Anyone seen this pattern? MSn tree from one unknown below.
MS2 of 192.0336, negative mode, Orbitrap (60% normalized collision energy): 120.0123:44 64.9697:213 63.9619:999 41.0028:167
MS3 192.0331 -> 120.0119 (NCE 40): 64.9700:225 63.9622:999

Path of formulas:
C6H10NO4S- -(C3H4O2)-> C3H6NO2S-
ADDUCT	[M-H]-
FORMULA	C6H11NO4S
SMILES	CCS(=O)(=O)N1CC(C(=O)O)C1
